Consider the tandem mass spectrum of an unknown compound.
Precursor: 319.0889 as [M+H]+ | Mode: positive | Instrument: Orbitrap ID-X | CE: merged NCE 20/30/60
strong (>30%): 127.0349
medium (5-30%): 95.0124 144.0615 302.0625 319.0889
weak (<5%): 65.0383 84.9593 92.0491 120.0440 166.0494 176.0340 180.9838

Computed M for [M+H]+: 319.0889 - 1.0073 = 318.0816
Accurate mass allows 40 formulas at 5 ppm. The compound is C16H12F2N2O3 (+0.1 ppm, 11 rings plus double bonds).
Interpreting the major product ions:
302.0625 C16H10F2NO3+, loss of ammonia (H3N)
144.0615 C7H8F2N+, loss of C9H5NO3
127.0349 C7H5F2+, loss of C9H8N2O3
120.0440 C7H6NO+, loss of C9H7F2NO2
95.0124 C5H3O2+, loss of C11H10F2N2O
92.0491 C6H6N+, loss of C10H7F2NO3
Structural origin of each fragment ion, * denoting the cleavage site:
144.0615 *NCc1c(F)cccc1F
127.0349 *Cc1c(F)cccc1F
We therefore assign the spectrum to O=C(Cc1cc(-c2ccco2)on1)NCc1c(F)cccc1F, a compound of formula C16H12F2N2O3.
